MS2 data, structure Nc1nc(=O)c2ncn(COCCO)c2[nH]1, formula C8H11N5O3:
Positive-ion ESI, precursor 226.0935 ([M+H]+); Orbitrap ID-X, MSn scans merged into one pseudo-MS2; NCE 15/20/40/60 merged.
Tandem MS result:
MZ=43.0290|INT=8
MZ=45.0333|INT=8
MZ=55.0290|INT=12
MZ=80.0242|INT=6
MZ=82.0398|INT=5
MZ=93.0082|INT=2
MZ=107.0351|INT=3
MZ=110.0348|INT=19
MZ=128.0453|INT=4
MZ=135.0300|INT=34
MZ=152.0566|INT=100
MZ=153.0405|INT=24
